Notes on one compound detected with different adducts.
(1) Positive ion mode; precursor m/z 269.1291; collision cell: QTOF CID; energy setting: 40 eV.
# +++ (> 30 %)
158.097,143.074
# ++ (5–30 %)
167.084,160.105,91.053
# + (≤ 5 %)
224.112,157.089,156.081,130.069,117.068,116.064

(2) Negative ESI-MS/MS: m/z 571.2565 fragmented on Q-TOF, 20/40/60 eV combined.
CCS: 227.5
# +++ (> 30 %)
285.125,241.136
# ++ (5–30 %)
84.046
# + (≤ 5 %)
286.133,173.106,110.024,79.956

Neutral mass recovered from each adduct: 286.1324 from 269.1291 as [M+H-H2O]+, 286.1319 from 571.2565 as [2M-H]-.
So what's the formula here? C16H18N2O3. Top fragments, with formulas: from the [M+H-H2O]+ precursor, 158.097 C11H12N+, 157.089 C11H11N+, 156.081 C11H10N+, 143.074 C10H9N+. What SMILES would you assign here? Cc1cccc2[nH]cc(CCNC(=O)C3CC3C(=O)O)c12.
